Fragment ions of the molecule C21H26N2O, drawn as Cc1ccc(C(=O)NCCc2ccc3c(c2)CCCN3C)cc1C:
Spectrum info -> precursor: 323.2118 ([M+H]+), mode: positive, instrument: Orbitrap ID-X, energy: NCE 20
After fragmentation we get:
> 30 % | 174.128 [C12H16N+]
5–30 % | 133.065 [C9H9O+]	173.120 [C12H15N+]	323.212 [C21H27N2O+]
